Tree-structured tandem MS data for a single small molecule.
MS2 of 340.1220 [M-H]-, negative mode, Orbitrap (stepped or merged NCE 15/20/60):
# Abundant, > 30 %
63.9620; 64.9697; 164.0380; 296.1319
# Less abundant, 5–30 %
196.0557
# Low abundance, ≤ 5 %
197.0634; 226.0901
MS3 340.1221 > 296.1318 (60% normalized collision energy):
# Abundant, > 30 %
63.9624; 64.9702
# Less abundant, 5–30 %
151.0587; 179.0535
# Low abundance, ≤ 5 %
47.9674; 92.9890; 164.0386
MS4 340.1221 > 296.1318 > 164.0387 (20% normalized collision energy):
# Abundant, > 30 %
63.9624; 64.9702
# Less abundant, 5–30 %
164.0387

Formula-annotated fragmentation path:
C16H22NO5S- -(CO2)-> C15H22NO3S- -(C10H12)-> C5H10NO3S-
Predicted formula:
C16H23NO5S
Structure, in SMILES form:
Cc1cc(C)c(S(=O)(=O)N(C)C2CCOC2)c(C)c1CC(=O)O
